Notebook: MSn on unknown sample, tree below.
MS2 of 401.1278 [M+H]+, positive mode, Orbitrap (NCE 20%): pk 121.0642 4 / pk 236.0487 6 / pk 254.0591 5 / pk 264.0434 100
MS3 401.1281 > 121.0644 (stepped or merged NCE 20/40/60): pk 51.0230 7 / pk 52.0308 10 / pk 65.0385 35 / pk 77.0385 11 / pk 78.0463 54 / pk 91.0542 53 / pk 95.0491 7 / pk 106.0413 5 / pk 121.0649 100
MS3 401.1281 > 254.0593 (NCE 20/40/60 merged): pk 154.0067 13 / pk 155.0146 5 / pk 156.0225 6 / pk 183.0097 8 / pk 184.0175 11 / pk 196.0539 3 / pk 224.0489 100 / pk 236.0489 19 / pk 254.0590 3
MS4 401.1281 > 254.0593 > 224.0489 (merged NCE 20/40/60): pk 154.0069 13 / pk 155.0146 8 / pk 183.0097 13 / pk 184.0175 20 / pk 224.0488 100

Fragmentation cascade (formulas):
C19H21N4O4S+ -(C11H12N4O3S)-> C8H9O+
formula	C19H20N4O4S
smiles	c12c(cnn(CC(=O)NCc3cccc(OC)c3)c1=O)SCC(=O)N2C1CC1
